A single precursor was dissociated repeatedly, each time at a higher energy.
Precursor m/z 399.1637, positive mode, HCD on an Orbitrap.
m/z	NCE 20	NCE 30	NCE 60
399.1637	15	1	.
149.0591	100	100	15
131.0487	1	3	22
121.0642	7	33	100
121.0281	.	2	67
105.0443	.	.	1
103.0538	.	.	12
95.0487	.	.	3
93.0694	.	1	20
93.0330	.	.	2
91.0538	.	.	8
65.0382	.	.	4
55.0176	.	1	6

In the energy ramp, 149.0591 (C9H9O2+) starts as the base peak and 121.0642 (C8H9O+) ends as it.
Adduct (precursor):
[M+H]+
Assign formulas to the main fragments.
149.0591 C9H9O2+, 131.0487 C9H7O+, 121.0642 C8H9O+, 121.0281 C7H5O2+, 103.0538 C8H7+, 93.0694 C7H9+
Formula:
C18H21F3N4O3
Proposed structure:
CCOc1ccccc1C(=O)N1CCC(n2nc(C(F)(F)F)n(C)c2=O)CC1
